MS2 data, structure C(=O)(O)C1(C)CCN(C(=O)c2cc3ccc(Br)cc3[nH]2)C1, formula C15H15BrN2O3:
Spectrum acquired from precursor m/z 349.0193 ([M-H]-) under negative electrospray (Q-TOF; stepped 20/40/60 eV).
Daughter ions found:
W, <5%: 319.008 [C14H12BrN2O2-]
M, 5-30%: 236.967 [C9H6BrN2O-]
S, >30%: 78.919 [Br-], 193.961 [C8H5BrN-], 305.029 [C14H14BrN2O-], 349.019 [C15H14BrN2O3-]
